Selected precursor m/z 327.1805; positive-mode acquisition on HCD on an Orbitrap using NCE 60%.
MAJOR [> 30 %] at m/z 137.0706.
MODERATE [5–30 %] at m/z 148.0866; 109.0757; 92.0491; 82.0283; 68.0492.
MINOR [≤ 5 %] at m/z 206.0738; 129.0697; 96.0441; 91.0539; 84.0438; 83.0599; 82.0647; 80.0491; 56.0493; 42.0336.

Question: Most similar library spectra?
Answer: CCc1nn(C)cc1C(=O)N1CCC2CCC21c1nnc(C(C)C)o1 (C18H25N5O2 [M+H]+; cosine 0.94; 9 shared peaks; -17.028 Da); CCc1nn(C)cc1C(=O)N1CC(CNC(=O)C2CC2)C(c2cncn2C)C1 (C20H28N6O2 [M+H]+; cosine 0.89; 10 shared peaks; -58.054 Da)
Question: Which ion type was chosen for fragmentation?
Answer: [M+H]+
Question: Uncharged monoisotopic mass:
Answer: 326.1743
Question: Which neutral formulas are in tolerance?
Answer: C17H26O6 (+0.9 ppm), C18H30OS2 (-1.8 ppm), C18H22N4O2 (-3.2 ppm); 16 CHNOPSFCl formulas within 5 ppm
Question: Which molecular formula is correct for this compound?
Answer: C18H22N4O2
Question: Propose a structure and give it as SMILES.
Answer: CCc1nn(C)cc1C(=O)NC1CCC(=O)NC1c1ccccc1
